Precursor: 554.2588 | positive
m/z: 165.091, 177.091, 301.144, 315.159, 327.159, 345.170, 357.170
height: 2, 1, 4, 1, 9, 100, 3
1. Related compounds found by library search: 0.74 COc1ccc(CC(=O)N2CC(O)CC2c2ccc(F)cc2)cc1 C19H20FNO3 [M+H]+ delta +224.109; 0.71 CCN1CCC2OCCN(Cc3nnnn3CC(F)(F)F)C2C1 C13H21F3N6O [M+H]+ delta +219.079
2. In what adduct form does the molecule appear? [M+NH4]+
3. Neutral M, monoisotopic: 536.2258
4. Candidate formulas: C32H29F5N2 (-0.2 ppm), C15H37ClN10O7S (-1.2 ppm), C27H36O11 (-1.5 ppm), C15H34ClFN10O8 (+3.0 ppm), C24H37ClN8S2 (-4.0 ppm); 198 CHNOPSFCl formulas within 5 ppm
5. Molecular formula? C27H36O11
6. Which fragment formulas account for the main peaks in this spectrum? 345.170 C20H25O5+, 327.159 C20H23O4+, 301.144 C18H21O4+
7. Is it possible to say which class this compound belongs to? Phenylpropanoids and polyketides / 2-arylbenzofuran flavonoids
8. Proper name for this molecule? [2-(3,4-Dimethoxyphenyl)-5-(3-hydroxypropyl)-7-methoxy-2,3-dihydro-1-benzofuran-3-yl]methyl hexopyranoside
9. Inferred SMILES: COc1ccc(C2Oc3c(OC)cc(CCCO)cc3C2COC2OC(CO)C(O)C(O)C2O)cc1OC
10. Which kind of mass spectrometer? Orbitrap ID-X
11. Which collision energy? 20% (normalized)
